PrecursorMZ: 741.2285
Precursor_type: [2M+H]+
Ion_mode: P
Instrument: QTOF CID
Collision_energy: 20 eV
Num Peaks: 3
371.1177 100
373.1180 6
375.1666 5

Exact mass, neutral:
370.1100
Anyone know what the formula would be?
C18H18N4O3S
